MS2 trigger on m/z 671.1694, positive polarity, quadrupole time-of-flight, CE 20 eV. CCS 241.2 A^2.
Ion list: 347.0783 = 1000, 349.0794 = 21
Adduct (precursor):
[2M+Na]+
Which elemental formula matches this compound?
C13H16N4O4S
